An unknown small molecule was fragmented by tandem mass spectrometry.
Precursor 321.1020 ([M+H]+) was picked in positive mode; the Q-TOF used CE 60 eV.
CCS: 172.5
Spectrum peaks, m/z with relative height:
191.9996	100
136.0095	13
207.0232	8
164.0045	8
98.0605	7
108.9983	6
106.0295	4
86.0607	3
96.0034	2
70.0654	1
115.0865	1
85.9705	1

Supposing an [M+H]+ ion, M works out to 321.1020 - 1.0073 = 320.0947 Da.
Within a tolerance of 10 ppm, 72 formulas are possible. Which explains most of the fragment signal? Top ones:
C14H16N4O3S +1.3 ppm, 100%
C11H17FN4O4S -2.3 ppm, 100%
C9H11F3N8O2 -3.1 ppm, 94%
C9H17ClN8OS +4.0 ppm, 100%
C11H14F2N4O5 +4.7 ppm, 94%
Result: C14H16N4O3S (+1.3 ppm, RDBE 9). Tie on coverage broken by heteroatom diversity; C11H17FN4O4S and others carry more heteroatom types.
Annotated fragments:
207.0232 C9H7N2O2S+, loss of C5H10N2O
191.9996 C8H4N2O2S+, loss of C6H13N2O
164.0045 C7H4N2OS+, loss of C7H13N2O2
136.0095 C6H4N2S+, loss of C8H13N2O3
106.0295 C6H4NO+, loss of C8H13N3O2S
98.0605 C5H8NO+, loss of C9H9N3O2S
Pieces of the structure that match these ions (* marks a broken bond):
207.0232 *C(=O)Nc1nc2c(OC)cccc2s1
191.9996 *Oc1cccc2sc(NC(*)=O)nc12
164.0045 *Nc1nc2c(O*)cccc2s1
Structure: COc1cccc2sc(NC(=O)N3CCC(C(N)=O)C3)nc12 (C14H16N4O3S).
